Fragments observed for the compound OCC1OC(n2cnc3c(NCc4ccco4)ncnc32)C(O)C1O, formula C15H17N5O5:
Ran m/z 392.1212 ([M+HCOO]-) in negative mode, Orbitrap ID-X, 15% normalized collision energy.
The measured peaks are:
214.073 | 100 / 346.114 | 34 C15H16N5O5- / 44.998 | 21 / 392.120 | 3
